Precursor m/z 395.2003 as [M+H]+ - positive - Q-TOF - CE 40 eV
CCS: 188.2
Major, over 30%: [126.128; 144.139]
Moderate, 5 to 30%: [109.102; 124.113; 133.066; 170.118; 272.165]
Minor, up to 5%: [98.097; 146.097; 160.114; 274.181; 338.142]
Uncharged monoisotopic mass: 394.1926. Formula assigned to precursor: C20H31N2O4S+. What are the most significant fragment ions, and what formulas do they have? 274.181 C17H24NO2+, 272.165 C17H22NO2+, 170.118 C9H16NO2+, 144.139 C8H18NO+, 133.066 C9H9O+, 126.128 C8H16N+, 124.113 C8H14N+, 109.102 C8H13+. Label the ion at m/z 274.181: C17H24NO2+. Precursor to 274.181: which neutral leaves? C3H7NO2S. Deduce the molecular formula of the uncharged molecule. C20H30N2O4S. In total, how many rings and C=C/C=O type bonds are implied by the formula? 7. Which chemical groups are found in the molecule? amide, alcohol, sulfonamide, benzene ring, piperidine. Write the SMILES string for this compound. CCC1(CO)CCCN(C(=O)CCc2ccc(S(=O)(=O)NC3CC3)cc2)C1. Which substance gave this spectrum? N-cyclopropyl-4-{3-[3-ethyl-3-(hydroxymethyl)piperidin-1-yl]-3-oxopropyl}benzene-1-sulfonamide.
